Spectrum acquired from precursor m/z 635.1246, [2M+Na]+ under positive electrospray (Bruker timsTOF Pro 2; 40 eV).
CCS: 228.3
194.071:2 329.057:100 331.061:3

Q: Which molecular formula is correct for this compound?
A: C14H14N2O4S
Q: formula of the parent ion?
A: C28H28N4NaO8S2+
Q: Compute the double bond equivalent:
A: 9
